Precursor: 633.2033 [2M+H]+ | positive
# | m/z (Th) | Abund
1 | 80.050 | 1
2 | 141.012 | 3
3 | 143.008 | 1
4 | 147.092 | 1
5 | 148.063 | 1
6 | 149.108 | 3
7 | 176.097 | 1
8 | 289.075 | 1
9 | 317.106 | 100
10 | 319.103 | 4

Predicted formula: C17H17ClN2O2. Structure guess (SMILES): C1(c2ccncc2)CCCN1C(=O)Cc1ccc(O)cc1Cl. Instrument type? Bruker timsTOF Pro 2. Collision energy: 60 eV. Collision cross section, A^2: 230.3.
